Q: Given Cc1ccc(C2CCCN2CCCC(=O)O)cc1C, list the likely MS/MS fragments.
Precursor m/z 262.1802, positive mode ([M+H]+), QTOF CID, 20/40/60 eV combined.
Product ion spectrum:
peak	peak_mz	int [%]	label
1	91.055	13.9	C7H7+
2	105.070	14.7	C8H9+
3	115.055	9.8	C9H7+
4	116.064	5.4	C9H8+
5	117.070	9.8	C9H9+
6	119.086	21.0	C9H11+
7	127.055	4.3	C10H7+
8	128.062	15.9	C10H8+
9	129.070	48.3	C10H9+
10	131.086	16.4	C10H11+
11	133.102	2.8	C10H13+
12	142.079	5.1	C11H10+
13	143.086	6.6	C11H11+
14	144.094	32.5	C11H12+
15	157.102	3.4	C12H13+
16	159.117	87.6	C12H15+
17	262.181	100.0	C16H24NO2+
Collision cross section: 161.2
